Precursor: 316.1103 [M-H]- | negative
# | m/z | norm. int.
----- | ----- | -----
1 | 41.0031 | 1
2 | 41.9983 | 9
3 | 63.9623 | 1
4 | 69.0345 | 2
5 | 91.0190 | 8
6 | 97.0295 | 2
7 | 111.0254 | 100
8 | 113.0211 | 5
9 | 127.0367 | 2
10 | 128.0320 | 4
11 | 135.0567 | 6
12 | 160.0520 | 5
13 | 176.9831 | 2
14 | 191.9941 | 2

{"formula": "C16H16FN3O3", "smiles": "NC(=O)c1cccc(NC(=O)NCCOc2ccc(F)cc2)c1", "instrument": "Orbitrap ID-X", "collision_energy": "NCE 60%"}
